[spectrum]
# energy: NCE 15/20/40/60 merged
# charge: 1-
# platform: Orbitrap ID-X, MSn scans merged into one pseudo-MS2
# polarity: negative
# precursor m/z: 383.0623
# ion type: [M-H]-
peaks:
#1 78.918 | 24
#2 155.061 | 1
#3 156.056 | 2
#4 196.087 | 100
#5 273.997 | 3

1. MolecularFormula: C17H17BrN6
2. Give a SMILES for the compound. Cc1nc2nc(NC3CN(c4cnccn4)C3)ccc2c(C)c1Br
